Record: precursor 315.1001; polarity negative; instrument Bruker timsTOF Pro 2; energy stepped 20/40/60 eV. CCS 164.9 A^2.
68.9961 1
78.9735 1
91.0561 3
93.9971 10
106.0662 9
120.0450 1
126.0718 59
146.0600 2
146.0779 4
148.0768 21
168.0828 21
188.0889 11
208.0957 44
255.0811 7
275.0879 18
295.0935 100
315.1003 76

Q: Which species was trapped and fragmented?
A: [M-H]-
Q: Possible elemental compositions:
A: C14H21O6P (-0.6 ppm), C10H22Cl2N4O3 (+1.5 ppm), C11H19F3N2O3S (+1.7 ppm), C12H26FO2PS2 (-7.0 ppm), C11H16F4N2O4 (+8.7 ppm); 57 CHNOPSFCl formulas within 10 ppm
Q: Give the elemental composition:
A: C11H19F3N2O3S
Q: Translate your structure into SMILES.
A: CC1C(C(F)(F)F)CCCN1C(=O)CCNS(C)(=O)=O
